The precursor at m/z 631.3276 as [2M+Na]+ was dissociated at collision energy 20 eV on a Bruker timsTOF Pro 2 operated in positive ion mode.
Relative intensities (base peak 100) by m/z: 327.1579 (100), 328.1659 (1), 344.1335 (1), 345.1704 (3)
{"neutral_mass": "304.1688", "formula": "C19H20N4", "fragments": "327.1579 C19H20N4Na+"}
